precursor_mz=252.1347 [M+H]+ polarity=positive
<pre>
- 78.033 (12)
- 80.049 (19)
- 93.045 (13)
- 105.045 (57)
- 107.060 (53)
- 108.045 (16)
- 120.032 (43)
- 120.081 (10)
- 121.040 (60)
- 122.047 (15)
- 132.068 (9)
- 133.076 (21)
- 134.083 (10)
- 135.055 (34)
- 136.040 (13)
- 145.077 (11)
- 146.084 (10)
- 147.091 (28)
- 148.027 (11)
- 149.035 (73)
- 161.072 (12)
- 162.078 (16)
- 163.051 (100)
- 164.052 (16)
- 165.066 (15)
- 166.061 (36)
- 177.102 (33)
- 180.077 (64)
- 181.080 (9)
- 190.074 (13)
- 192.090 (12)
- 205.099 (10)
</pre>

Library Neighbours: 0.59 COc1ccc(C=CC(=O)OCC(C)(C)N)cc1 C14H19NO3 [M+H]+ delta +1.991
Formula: C12H17N3O3
Precursor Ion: C12H18N3O3+
Smiles: COc1ncc(NCC2(C)COC2)cc1C(N)=O
Instrument: Bruker timsTOF Pro 2
Collision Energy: 40 eV
Ccs: 162.1
